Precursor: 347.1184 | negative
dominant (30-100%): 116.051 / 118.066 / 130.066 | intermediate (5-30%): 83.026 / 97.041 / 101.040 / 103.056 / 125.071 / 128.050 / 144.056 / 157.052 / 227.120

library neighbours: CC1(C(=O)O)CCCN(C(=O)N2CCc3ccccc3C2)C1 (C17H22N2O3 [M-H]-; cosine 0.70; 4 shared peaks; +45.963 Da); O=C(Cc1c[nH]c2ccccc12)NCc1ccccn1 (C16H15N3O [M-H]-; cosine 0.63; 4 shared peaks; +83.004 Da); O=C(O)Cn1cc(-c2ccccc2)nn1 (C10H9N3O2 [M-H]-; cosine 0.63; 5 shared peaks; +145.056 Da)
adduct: [M-H]-
formula: C16H20N4O3S
fragments: 144.056 C8H6N3-
groups: amide, sulfone, benzene ring
smiles: CC1(C)CN(C(=O)Cn2cc(-c3ccccc3)nn2)CCS1(=O)=O
instrument: Bruker timsTOF Pro 2
collision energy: 40 eV
ccs: 186.8
